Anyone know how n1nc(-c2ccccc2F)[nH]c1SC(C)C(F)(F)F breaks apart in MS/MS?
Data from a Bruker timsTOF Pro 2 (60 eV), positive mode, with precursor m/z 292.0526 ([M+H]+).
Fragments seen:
peak_mz|rel. int.|Annotation
73.994|6|
75.024|4|C6H3+
90.035|4|
95.030|4|C6H4F+
102.034|42|
109.033|17|
117.045|3|
121.033|11|
122.006|5|
122.040|100|
130.041|7|
136.044|23|
195.027|5|C8H6FN3S+
CCS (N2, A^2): 155.9
